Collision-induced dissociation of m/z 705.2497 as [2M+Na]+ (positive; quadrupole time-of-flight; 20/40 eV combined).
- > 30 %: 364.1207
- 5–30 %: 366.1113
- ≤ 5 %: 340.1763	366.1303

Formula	C17H19N5OS
Fragments	364.1207 C17H19N5NaOS+
